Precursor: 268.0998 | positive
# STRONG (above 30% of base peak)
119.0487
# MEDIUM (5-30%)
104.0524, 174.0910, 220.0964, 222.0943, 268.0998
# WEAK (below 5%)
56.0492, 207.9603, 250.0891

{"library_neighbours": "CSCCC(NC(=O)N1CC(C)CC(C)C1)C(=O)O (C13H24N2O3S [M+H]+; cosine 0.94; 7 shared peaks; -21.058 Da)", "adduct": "[M+H]+", "formula": "C13H17NO3S", "fragments": "222.0943 C12H16NOS+, 220.0964 C12H14NO3+, 174.0910 C11H12NO+, 119.0487 C8H7O+, 104.0524 C4H10NS+, 56.0492 C3H6N+", "neutral_losses": "CH2O2 (formic acid (or H2O + CO)) to 222.0943; CH4S (methanethiol) to 220.0964", "rdbe": "6", "groups": "carboxylic acid, amide, thioether, benzene ring", "smiles": "CSCCC(NC(=O)c1ccc(C)cc1)C(=O)O", "instrument": "Orbitrap ID-X", "collision_energy": "NCE 15%"}
